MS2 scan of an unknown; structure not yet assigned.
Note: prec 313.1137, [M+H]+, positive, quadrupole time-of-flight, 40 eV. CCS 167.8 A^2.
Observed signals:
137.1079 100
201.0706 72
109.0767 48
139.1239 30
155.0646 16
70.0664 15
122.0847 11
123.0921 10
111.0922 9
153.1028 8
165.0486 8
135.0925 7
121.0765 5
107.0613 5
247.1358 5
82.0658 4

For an [M+H]+ ion, the uncharged species has mass 313.1137 - 1.0073 = 312.1064 Da.
Mass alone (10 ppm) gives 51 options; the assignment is C13H17FN4O2S, error +2.6 ppm, RDBE 7.
Can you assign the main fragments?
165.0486 C8H9N2S+, loss of C5H9FN2O2
139.1239 C8H15N2+, loss of C5H3FN2O2S
123.0921 C7H11N2+, loss of C6H7FN2O2S
121.0765 C7H9N2+, loss of C6H9FN2O2S
111.0922 C6H11N2+, loss of C7H7FN2O2S
Cleaved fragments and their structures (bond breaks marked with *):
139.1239 *c1c(CC)nn(C)c1CC
Final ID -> CCc1nn(C)c(CC)c1S(=O)(=O)Nc1ncccc1F | C13H17FN4O2S
